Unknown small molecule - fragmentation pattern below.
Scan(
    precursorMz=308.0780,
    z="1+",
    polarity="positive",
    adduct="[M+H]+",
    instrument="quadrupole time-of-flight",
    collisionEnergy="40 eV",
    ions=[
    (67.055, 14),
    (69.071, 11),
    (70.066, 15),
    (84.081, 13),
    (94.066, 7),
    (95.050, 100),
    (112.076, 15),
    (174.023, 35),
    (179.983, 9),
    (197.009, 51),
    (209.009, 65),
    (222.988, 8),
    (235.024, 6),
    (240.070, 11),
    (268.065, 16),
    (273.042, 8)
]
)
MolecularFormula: C12H13ClF3N3O
Give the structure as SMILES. O=C1CCCC(CNc2ncc(C(F)(F)F)cc2Cl)N1
